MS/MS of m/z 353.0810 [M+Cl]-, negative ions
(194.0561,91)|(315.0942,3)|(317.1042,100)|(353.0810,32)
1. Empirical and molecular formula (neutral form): C15H15FN4O3
2. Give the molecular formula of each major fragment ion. 317.1042 C15H14FN4O3-
3. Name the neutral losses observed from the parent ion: ClH (hydrogen chloride) to 317.1042
4. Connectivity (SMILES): Cc1noc(CNC(=O)C2CC(=O)N(c3ccc(F)cc3)C2)n1
5. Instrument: Orbitrap ID-X
6. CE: NCE 15%
